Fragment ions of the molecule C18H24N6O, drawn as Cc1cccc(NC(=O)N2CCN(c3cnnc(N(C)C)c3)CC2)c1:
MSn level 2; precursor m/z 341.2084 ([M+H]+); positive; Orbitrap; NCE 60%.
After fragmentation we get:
56.049 23 C3H6N+
70.065 47 C4H8N+
96.081 22
124.087 51 C6H10N3+
151.098 82 C7H11N4+
153.113 72 C7H13N4+
165.114 125 C8H13N4+
208.156 999 C10H18N5+
